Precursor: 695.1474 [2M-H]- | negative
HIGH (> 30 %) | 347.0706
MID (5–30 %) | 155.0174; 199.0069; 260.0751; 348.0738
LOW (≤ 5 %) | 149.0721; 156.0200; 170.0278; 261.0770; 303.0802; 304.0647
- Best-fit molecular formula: C16H16N2O5S
- Assigned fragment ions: 347.0706 C16H15N2O5S-; 260.0751 C14H14NO2S-; 155.0174 C7H7O2S-
- Please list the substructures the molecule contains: carboxylic acid, amide, sulfonamide, benzene ring
- Please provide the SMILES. Cc1c(C(=O)O)cccc1S(=O)(=O)NC(C(N)=O)c1ccccc1
- Name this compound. 3-{[carbamoyl(phenyl)methyl]sulfamoyl}-2-methylbenzoic acid
- Instrument: Bruker timsTOF Pro 2
- Which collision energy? stepped 20/40/60 eV
- CCS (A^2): 259.3
